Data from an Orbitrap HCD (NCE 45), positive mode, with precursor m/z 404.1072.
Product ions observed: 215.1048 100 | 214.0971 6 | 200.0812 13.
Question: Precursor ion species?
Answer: [M+H]+
Question: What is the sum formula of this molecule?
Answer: C19H18FN3O4S
Question: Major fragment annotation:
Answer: 214.0971 C12H12N3O+, 200.0812 C11H10N3O+
Question: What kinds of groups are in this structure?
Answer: methoxy, aniline nitrogen, sulfonamide, benzene ring, aryl fluoride
Question: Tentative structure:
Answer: COc1ccc(-c2ccc(C)c(NS(=O)(=O)c3ccc(OC)c(F)c3)c2)nn1
